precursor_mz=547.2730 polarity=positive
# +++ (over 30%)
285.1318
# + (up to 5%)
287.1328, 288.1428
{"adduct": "[2M+Na]+", "formula": "C13H18N4O2", "fragments": "285.1318 C13H18N4NaO2+", "instrument": "Bruker timsTOF Pro 2", "collision_energy": "20 eV", "ccs": "234.2"}
